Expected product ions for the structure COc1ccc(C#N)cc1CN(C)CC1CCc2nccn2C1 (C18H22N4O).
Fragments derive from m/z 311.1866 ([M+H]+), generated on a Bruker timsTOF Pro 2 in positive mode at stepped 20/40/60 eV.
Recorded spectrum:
| Mass | Abundance |
| ----- | ----- |
| 82.0527 | 2 |
| 89.0388 | 16 |
| 91.0543 | 2 |
| 116.0498 | 64 |
| 118.0649 | 7 |
| 121.0764 | 8 |
| 144.0544 | 3 |
| 146.0605 | 82 |
| 189.1024 | 8 |
| 311.1870 | 100 |
